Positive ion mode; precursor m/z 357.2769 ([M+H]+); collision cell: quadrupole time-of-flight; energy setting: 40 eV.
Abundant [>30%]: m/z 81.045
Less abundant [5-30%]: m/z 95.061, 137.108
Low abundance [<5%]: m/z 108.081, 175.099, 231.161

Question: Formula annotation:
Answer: C20H32N6
Question: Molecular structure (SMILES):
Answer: C1CC2(CCN1)CC2N(Cc1cnn(C(C)(C)C)c1)Cc1nccn1C
